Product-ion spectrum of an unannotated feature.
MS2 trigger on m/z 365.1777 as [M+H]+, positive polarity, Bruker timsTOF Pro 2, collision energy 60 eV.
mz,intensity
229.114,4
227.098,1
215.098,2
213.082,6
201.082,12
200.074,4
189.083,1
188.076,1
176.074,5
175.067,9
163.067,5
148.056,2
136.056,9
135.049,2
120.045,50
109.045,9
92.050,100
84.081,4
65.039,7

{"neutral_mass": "364.1699", "precursor_ion": "C21H22FN4O+", "fragments": "213.082 C13H10FN2+; 201.082 C12H10FN2+; 175.067 C10H8FN2+; 163.067 C9H8FN2+; 120.045 C7H6NO+; 109.045 C7H6F+; 92.050 C6H6N+; 65.039 C5H5+", "diagnostic_ions": "109.045 = fluorobenzyl, 84.081 = tetrahydropyridinium (piperidine type)", "formula": "C21H21FN4O", "rdbe": "13", "groups": "amide; benzene ring; pyridine; piperidine; imidazole; aryl fluoride", "smiles": "O=C(c1ccc(C)nc1)N1CCCCC1c1ncc(-c2cccc(F)c2)[nH]1", "name": "5-{2-[5-(3-fluorophenyl)-1H-imidazol-2-yl]piperidine-1-carbonyl}-2-methylpyridine"}
